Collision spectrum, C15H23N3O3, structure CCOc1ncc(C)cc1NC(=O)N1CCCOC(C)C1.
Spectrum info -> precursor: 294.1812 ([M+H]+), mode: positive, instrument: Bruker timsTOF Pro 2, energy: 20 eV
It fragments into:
179.0821 100 C9H11N2O2+
151.0507 84 C7H7N2O2+
294.1818 80 C15H24N3O3+
116.1075 55 C6H14NO+
142.0868 10 C7H12NO2+
248.1400 9 C13H18N3O2+
114.0921 3 C6H12NO+
84.0450 3 C4H6NO+
72.0815 2 C4H10N+
144.1388 2
